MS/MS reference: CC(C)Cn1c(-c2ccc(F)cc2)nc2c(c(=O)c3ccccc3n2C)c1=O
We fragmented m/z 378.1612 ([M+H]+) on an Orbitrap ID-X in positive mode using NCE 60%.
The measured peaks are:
TALL, 30-100%: 322.0985. MEDIUM, 5-30%: 183.0553 201.0659. SHORT, 0-5%: 57.0698 58.0650.
